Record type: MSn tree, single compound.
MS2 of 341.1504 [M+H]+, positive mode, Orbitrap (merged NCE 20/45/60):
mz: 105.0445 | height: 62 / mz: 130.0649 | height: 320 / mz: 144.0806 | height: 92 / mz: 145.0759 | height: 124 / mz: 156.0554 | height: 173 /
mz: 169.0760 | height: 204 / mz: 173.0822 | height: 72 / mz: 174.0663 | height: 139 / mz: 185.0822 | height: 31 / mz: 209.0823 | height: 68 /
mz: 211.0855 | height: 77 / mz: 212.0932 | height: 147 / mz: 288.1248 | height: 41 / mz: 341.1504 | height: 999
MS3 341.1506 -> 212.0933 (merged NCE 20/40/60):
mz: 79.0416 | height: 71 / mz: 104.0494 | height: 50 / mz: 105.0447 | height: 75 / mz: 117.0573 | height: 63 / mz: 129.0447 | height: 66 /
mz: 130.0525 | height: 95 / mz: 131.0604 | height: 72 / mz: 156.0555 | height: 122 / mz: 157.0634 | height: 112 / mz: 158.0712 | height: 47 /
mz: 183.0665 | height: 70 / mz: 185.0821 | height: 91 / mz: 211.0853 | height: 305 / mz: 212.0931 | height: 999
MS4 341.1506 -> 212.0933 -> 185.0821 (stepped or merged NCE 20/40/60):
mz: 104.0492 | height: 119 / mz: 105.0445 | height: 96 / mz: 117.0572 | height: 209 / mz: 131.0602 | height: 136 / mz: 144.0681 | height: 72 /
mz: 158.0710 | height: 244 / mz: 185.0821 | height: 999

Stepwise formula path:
C20H17N6+ -(C9H7N)-> C11H10N5+ -(CHN)-> C10H9N4+
Formula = C20H16N6
Smiles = c1ccc(-c2ccnc3nc(CCc4c[nH]c5ccccc45)nn23)nc1
